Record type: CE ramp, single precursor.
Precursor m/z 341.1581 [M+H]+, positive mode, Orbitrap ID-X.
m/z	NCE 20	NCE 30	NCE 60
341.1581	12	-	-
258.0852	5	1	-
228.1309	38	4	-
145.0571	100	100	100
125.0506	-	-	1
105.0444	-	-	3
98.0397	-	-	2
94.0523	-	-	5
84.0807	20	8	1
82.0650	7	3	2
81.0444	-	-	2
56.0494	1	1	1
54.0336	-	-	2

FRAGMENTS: 228.1309 C11H16F2N3+, 145.0571 C6H7F2N2+, 84.0807 C5H10N+
FORMULA: C16H19F3N4O
SMILES: Fc1cccnc1OC1CCN(Cc2cnn(CC(F)F)c2)CC1
